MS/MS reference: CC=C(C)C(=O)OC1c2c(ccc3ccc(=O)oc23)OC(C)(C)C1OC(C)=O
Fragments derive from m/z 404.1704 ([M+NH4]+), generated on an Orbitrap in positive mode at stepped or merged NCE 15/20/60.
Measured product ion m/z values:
# m/e | I | annotation
143.086 | 7 | 
171.081 | 10 | C12H11O+
175.039 | 71 | C10H7O3+
199.076 | 10 | C13H11O2+
217.086 | 9 | C13H13O3+
227.071 | 34 | C14H11O3+
245.081 | 65 | C14H13O4+
287.092 | 100 | C16H15O5+
